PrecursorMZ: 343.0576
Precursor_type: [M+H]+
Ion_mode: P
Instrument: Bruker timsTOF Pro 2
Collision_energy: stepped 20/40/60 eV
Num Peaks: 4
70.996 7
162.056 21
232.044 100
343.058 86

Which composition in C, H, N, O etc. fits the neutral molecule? C17H14N2O2S2. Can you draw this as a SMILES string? COC(=O)c1cccc(-c2nc(CSc3ccccn3)cs2)c1.
